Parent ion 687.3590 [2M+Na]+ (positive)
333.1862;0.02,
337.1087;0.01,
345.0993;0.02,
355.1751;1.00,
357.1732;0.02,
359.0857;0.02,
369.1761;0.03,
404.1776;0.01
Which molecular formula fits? C17H24N4O3. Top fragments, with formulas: 355.1751 C17H24N4NaO3+. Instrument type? Bruker timsTOF Pro 2. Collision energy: 20 eV. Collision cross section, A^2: 245.2.
